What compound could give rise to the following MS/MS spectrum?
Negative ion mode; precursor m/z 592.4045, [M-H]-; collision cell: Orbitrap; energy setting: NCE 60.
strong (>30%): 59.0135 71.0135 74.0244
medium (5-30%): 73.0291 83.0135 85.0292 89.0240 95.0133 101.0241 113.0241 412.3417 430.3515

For [M-H]- the neutral molecule weighs 592.4045 + 1.0073 = 593.4118.
Formula: C30H59NO10, -3.6 ppm, RDBE 2 (one of 54 candidates at 5 ppm).
Main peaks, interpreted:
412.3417 C24H46NO4-, loss of a hexose (C6H12O6)
113.0241 C5H5O3-, loss of C25H53NO7; hexuronic-acid or hexose ring fragment
101.0241 C4H5O3-, loss of C26H53NO7
89.0240 C3H5O3-, loss of C27H53NO7
85.0292 C4H5O2-, loss of C26H53NO8
74.0244 C2H4NO2-, loss of C28H54O8; glycinate
73.0291 C3H5O2-, loss of C27H53NO8
71.0135 C3H3O2-, loss of C27H55NO8
59.0135 C2H3O2-, loss of C28H55NO8; acetate or sugar cross-ring ion
Fragments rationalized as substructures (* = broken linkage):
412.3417 *C(CCCCCCCCCCCCCCCCC(O)C(C)NCC(=O)O)C(C)O
101.0241 *C(O)C(O)C(*)CO
85.0292 *CC(O*)C(C)O
74.0244 *NCC(=O)O
Result: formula C30H59NO10, SMILES CC(O)C(CCCCCCCCCCCCCCCCC(O)C(C)NCC(=O)O)OC1OC(CO)C(O)C(O)C1O
